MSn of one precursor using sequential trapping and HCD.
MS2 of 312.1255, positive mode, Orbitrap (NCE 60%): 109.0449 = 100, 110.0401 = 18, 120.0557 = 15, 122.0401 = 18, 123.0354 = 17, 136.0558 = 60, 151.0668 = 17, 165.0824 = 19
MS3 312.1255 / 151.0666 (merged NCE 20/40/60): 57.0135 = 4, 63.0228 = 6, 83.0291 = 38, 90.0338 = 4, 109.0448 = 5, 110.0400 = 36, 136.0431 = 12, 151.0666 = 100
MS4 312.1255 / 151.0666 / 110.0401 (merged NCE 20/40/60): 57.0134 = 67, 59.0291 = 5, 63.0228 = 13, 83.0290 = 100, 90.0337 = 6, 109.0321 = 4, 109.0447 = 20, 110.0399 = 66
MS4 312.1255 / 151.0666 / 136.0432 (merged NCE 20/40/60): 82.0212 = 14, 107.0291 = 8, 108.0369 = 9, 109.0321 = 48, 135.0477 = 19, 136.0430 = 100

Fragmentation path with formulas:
C16H15FN5O+, minus C8H7N3O gives C8H8FN2+, minus C2H3N gives C6H5FN+
C16H15FN5O+, minus C8H7N3O gives C8H8FN2+, minus CH3 gives C7H5FN2+
Adduct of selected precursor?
[M+H]+
So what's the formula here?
C16H14FN5O
Canonical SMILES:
CC(=NNC(=O)Cn1nc2ccccc2n1)c1ccc(F)cc1
